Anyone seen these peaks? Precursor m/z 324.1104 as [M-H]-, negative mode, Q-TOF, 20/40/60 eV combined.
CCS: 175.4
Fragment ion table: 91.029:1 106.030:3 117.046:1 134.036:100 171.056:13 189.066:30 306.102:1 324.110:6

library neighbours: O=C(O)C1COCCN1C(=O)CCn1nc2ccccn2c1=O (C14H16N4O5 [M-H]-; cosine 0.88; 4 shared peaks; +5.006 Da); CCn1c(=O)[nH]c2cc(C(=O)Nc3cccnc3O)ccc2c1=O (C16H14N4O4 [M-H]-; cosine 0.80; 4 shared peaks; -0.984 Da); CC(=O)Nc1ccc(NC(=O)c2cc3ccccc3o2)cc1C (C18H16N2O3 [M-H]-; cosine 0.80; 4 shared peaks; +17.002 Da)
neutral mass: 325.1175
formula: C16H15N5O3
fragments: 189.066 C10H9N2O2-, 171.056 C10H7N2O-, 134.036 C6H4N3O-
smiles: C(N)(=O)c1ccccc1NC(=O)CCn1nc2ccccn2c1=O
